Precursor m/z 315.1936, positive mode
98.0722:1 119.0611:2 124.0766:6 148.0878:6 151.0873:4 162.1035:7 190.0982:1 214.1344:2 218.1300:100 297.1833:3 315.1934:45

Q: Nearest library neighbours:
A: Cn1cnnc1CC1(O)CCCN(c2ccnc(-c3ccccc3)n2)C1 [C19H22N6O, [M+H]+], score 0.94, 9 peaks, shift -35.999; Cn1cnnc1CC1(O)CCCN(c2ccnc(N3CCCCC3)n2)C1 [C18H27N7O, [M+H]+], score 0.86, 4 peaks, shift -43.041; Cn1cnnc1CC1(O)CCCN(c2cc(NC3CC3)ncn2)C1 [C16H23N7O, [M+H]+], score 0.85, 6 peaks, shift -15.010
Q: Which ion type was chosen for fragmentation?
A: [M+H]+
Q: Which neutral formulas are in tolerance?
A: C16H22N6O (+2.6 ppm), C12H27FN2O6 (+3.2 ppm), C10H24F2N6O3 (-4.7 ppm), C13H26N6OS (-8.1 ppm), C17H27FO4 (-9.6 ppm); 23 CHNOPSFCl formulas within 10 ppm
Q: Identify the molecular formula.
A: C16H22N6O
Q: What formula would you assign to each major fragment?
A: 218.1300 C12H16N3O+; 162.1035 C9H12N3+; 151.0873 C8H11N2O+; 148.0878 C8H10N3+
Q: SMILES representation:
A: Cn1cnnc1CC1(O)CCCN(c2ccnc(C3CC3)n2)C1
Q: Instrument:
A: Bruker timsTOF Pro 2
Q: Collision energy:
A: stepped 20/40/60 eV
Q: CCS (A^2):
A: 172.0
